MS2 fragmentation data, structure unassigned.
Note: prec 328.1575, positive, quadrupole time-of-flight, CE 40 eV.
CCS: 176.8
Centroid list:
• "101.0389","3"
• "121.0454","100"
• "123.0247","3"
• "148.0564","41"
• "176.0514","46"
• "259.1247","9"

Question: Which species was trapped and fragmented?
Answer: [M+H]+
Question: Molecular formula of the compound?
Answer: C17H18FN5O
Question: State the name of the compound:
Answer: 1-[(1-{[2-(4-fluorophenyl)-1,3-oxazol-4-yl]methyl}pyrrolidin-2-yl)methyl]-1H-1,2,4-triazole
Question: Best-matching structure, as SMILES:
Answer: Fc1ccc(-c2nc(CN3CCCC3Cn3cncn3)co2)cc1
